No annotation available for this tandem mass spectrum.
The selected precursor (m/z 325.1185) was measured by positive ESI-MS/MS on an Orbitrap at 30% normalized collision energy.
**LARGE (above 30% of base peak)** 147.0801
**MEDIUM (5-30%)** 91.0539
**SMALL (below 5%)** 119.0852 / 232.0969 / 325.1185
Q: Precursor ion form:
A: [M+H]+
Q: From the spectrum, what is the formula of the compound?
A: C18H16N2O4
Q: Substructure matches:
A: amide, methoxy, benzene ring, furan
Q: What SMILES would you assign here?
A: COc1ccc(C2(C(=O)Nc3cc(-c4ccco4)no3)CC2)cc1
Q: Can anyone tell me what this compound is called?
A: N-[3-(FURAN-2-YL)-1,2-OXAZOL-5-YL]-1-(4-METHOXYPHENYL)CYCLOPROPANE-1-CARBOXAMIDE
